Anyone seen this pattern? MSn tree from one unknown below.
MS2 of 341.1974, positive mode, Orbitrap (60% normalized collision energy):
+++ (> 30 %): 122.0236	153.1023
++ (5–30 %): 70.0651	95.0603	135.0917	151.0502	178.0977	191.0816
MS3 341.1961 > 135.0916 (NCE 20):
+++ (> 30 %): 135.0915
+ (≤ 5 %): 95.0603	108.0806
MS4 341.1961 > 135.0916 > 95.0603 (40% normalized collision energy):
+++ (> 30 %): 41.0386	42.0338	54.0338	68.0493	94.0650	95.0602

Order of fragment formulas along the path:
C19H25N4O2+ -(C11H14N2O2)-> C8H11N2+ -(C3H4)-> C5H7N2+
- Adduct: [M+H]+
- From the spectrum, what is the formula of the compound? C19H24N4O2
- What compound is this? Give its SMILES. Cc1cnn(CC2CN(C(=O)c3ccc(OC4CCCC4)nc3)C2)c1
